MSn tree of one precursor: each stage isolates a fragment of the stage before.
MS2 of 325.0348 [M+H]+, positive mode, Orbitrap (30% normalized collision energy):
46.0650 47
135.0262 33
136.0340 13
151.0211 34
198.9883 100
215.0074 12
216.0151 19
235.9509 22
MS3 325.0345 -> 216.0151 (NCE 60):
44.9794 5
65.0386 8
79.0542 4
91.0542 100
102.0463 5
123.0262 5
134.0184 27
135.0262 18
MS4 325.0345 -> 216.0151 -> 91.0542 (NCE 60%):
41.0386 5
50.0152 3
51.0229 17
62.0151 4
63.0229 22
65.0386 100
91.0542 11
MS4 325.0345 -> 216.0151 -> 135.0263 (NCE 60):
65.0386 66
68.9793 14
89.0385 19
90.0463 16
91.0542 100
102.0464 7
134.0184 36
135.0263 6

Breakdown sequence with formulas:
C10H17N2O4S3+ -(C2H7NO2S)-> C8H10NO2S2+ -(H3NO2S)-> C8H7S+
Give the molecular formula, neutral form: C10H16N2O4S3. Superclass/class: 2,3,5-trisubstituted thiophenes. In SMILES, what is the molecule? CCNC1CC(C)S(=O)(=O)c2sc(S(N)(=O)=O)cc21. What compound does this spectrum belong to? dorzolamide.
